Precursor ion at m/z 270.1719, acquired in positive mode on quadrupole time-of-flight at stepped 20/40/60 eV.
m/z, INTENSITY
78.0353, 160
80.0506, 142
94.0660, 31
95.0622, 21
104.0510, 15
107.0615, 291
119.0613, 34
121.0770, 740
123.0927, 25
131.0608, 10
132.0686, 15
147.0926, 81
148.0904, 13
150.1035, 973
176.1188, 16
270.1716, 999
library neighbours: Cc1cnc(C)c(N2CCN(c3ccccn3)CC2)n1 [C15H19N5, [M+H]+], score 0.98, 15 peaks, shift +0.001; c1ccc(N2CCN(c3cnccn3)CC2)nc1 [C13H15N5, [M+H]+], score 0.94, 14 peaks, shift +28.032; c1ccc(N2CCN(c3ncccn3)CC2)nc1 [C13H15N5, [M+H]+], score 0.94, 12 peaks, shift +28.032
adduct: [M+H-H2O]+
neutral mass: 287.1746
formula: C15H21N5O
fragments: 150.1035 C8H12N3+; 147.0926 C9H11N2+; 121.0770 C7H9N2+; 119.0613 C7H7N2+; 107.0615 C6H7N2+; 94.0660 C6H8N+; 80.0506 C5H6N+; 78.0353 C5H4N+
smiles: c1c(C2OCCC2CNc2ncc(C)cn2)cnn1CC
